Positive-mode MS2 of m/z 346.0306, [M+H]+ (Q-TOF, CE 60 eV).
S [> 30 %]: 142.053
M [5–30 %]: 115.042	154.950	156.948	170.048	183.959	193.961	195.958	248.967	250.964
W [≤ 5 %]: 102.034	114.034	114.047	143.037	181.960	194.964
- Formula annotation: C14H12BrN5O
- Hydrogen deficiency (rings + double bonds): 11
- Write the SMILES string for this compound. C(=O)(Nc1cnn(C)c1)c1cnn(-c2ccc(Br)cc2)c1
